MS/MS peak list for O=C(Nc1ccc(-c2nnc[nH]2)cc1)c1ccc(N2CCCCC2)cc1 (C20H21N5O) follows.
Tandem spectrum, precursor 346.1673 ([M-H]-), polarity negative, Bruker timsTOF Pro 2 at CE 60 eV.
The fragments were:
STRONG (above 30% of base peak) | 158.060 [C10H8NO-] 159.067 [C8H7N4-] 185.047 [C9H5N4O-]
MEDIUM (5-30%) | 129.046 [C8H5N2-] 130.054 [C8H6N2-] 131.049 [C9H7O-] 142.042 [C8H4N3-] 143.025 157.041 304.146
WEAK (below 5%) | 116.050 [C8H6N-] 117.046 [C7H5N2-] 234.065 248.084 [C15H10N3O-] 260.085 290.103 [C16H12N5O-] 302.104 [C17H12N5O-]
